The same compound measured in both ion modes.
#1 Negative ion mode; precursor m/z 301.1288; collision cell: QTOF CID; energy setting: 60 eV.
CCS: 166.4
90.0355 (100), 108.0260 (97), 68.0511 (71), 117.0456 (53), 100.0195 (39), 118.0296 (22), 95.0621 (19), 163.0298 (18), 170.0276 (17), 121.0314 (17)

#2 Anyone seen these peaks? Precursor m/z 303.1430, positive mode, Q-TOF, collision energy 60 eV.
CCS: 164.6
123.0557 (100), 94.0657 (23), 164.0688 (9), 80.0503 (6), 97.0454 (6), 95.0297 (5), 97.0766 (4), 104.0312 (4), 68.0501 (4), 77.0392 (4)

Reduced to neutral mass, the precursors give 302.1361 from 301.1288 as [M-H]-; 302.1357 from 303.1430 as [M+H]+.
FORMULA: C13H17F3N4O
FRAGMENTS: from the [M+H]+ precursor, 164.0688 C7H9F3N+; 123.0557 C6H7N2O+; 104.0312 C4H4F2N+; 97.0766 C5H9N2+; 94.0657 C6H8N+
SMILES: Cc1cnn(C)c1C(=O)NCC12CNCC1(C(F)(F)F)C2
